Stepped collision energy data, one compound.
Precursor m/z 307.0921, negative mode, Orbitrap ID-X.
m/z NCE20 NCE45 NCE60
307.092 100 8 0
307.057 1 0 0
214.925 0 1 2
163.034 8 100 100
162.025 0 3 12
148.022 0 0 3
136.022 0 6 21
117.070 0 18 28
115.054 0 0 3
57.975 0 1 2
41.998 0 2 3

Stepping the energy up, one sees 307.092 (C18H15N2OS-) lose its lead to 163.034 (C8H7N2S-).
- So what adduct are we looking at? [M-H]-
- What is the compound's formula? C18H16N2OS
- Proposed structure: Cc1ccc2nc(NC(=O)C3CC3c3ccccc3)sc2c1
